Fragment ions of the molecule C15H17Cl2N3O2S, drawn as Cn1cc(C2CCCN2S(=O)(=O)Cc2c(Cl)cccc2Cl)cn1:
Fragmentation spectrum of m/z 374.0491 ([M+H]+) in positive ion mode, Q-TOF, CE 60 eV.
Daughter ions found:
strong (>30%): 95.0610 [C5H7N2+] 108.0561 [C5H6N3+] 122.0719 [C6H8N3+] 150.1033 [C8H12N3+] 158.9770 [C7H5Cl2+]
medium (5-30%): 68.0504 [C4H6N+] 81.0457 [C4H5N2+] 82.0533 [C4H6N2+] 83.0608 [C4H7N2+] 93.0455 [C5H5N2+] 105.0454 [C6H5N2+] 106.0531 [C6H6N2+] 107.0609 [C6H7N2+] 109.0767 [C6H9N2+] 123.0001 [C7H4Cl+] 123.0805 124.0081 [C7H5Cl+] 133.0766 [C8H9N2+] 136.0875 [C7H10N3+]
weak (<5%): 119.0609 [C7H7N2+]
Collision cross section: 179.1
